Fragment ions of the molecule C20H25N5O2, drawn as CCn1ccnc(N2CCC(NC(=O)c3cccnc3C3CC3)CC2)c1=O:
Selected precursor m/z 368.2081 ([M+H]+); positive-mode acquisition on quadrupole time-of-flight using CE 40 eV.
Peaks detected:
117.058; 9 <C8H7N+> / 118.066; 34 <C8H8N+> / 124.051; 10 <C5H6N3O+> / 146.060; 66 <C9H8NO+> / 150.067; 12 <C7H8N3O+> / 152.082; 100 <C7H10N3O+> / 178.098; 36 <C9H12N3O+> / 206.129; 49 <C11H16N3O+>
